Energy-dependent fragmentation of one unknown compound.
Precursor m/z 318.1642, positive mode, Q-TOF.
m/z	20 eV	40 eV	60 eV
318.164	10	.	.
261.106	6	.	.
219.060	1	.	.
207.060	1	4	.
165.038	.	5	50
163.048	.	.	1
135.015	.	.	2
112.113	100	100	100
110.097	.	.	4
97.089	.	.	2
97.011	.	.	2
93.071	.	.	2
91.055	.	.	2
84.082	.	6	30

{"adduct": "[M+H]+", "fragments": "112.113 C7H14N+, 84.082 C5H10N+", "formula": "C17H23N3OS", "smiles": "CCN(Cc1nnc(-c2cc3c(s2)CCCC3)o1)CC1CC1", "name": "(cyclopropylmethyl)(ethyl){[5-(4,5,6,7-tetrahydro-1-benzothiophen-2-yl)-1,3,4-oxadiazol-2-yl]methyl}amine"}
